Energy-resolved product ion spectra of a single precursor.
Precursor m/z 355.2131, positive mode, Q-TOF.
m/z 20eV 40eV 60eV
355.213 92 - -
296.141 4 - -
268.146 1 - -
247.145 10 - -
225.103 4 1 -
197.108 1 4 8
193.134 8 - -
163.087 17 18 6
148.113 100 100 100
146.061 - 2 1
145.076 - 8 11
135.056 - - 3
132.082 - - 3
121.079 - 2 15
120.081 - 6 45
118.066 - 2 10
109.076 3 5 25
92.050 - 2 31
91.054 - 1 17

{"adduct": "[M+H]+", "formula": "C20H26N4O2", "smiles": "CCN(C)C(C(=O)NCCC(=O)Nc1cccc(C)n1)c1ccccc1"}
